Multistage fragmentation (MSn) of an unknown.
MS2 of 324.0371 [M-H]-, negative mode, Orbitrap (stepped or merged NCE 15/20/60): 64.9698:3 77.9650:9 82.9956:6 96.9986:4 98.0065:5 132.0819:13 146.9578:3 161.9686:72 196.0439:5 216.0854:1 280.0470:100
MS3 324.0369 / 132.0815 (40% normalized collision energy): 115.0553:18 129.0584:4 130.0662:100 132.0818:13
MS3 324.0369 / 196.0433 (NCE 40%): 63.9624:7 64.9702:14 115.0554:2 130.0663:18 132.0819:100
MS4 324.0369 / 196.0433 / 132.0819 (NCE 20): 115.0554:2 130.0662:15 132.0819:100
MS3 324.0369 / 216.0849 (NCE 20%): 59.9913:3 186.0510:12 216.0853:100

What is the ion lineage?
C14H14NO4S2-, minus C5H4O4S2 gives C9H10N-
C14H14NO4S2-, minus C5H4O2S gives C9H10NO2S-, minus O2S gives C9H10N-
Formula: C14H15NO4S2
Smiles: O=C(O)Cc1ccc(CCNS(=O)(=O)c2ccsc2)cc1
